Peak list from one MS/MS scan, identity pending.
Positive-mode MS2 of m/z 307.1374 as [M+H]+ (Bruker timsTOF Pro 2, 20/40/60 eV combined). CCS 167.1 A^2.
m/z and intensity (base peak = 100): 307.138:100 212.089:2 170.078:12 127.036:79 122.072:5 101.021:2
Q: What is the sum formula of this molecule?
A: C15H16F2N4O
Q: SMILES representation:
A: CN(Cc1c(F)cccc1F)C(=O)C1CCc2nncn2C1
